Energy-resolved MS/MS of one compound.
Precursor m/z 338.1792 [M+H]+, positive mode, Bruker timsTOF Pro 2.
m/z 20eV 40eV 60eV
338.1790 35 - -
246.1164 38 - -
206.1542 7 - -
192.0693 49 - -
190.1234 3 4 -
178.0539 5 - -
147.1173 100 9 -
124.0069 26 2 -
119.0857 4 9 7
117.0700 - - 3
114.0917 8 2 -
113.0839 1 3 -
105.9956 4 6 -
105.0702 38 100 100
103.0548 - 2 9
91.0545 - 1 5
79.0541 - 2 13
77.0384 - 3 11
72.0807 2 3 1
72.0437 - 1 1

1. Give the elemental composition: C18H27NO3S
2. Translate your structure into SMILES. Cc1ccc(C(C)(C)CNC(=O)CS(=O)(=O)C2CCCC2)cc1
